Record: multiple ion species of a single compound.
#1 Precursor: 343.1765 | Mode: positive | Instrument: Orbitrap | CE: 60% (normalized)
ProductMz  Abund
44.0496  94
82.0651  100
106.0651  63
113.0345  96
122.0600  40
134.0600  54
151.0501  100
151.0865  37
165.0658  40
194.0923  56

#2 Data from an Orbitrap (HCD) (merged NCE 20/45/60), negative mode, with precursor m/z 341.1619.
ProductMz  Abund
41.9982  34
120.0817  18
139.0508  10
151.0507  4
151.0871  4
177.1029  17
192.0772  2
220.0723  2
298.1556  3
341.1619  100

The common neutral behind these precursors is 342.1692 from 343.1765 as [M+H]+, 342.1692 from 341.1619 as [M-H]-.
Write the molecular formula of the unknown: C18H22N4O3
Annotated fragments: from the [M-H]- precursor, 177.1029 C10H13N2O-, 151.0871 C8H11N2O-, 139.0508 C6H7N2O2-, 120.0817 C8H10N-, 41.9982 CNO-
Molecular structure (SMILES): C(=O)(CN1CCC(c2cc(=O)[nH]c(=O)[nH]2)C1)Nc1cc(C)cc(C)c1
